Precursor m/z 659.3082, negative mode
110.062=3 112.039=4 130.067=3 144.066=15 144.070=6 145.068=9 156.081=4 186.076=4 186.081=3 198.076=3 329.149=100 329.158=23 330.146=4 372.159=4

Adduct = [2M-H]-
Neutral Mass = 330.1580
Formula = C18H22N2O4
Groups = carboxylic acid, amide, methoxy, benzene ring, indole, pyrrolidine
Smiles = c12[nH]cc(CCC(=O)N3CC(OC)CC3C(=O)O)c1cccc2C
Name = 4-methoxy-1-[3-(7-methyl-1H-indol-3-yl)propanoyl]pyrrolidine-2-carboxylic acid
Instrument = Bruker timsTOF Pro 2
Collision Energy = stepped 20/40/60 eV
Ccs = 243.9
